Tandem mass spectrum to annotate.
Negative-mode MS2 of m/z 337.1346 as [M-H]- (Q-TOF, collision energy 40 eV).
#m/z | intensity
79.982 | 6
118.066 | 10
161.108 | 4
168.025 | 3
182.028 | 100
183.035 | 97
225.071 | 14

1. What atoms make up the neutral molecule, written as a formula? C15H22N4O3S
2. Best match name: 3-(1-{methyl[(3-propyl-1,2,4-oxadiazol-5-yl)methyl]amino}ethyl)benzene-1-sulfonamide
3. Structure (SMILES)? CCCc1noc(CN(C)C(C)c2cccc(S(N)(=O)=O)c2)n1
